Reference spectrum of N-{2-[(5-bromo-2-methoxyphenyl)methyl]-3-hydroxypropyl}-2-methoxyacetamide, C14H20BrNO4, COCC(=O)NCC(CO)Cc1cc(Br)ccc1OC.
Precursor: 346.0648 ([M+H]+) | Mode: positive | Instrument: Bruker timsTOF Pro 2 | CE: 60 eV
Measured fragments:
Mz: [168.9650, 159.0809, 145.0653, 144.0577, 117.0705, 115.0546, 90.0470, 89.0392]
rel_int: [100, 28, 67, 20, 53, 41, 65, 30]
label: ["C7H6Br+", "C11H11O+", "C10H9O+", "C10H8O+", "C9H9+", "C9H7+", "C7H6+", "C7H5+"]
CCS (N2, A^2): 170.2
